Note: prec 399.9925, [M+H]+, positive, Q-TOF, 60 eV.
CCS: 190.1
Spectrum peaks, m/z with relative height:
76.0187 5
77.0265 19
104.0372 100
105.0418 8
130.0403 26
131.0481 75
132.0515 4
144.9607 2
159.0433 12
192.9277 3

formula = C15H11Cl2N3O4S
name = methyl 5-(3,4-dichlorobenzenesulfonamido)-1H-indazole-3-carboxylate
smiles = O=C(OC)c1n[nH]c2ccc(NS(=O)(=O)c3ccc(Cl)c(Cl)c3)cc12
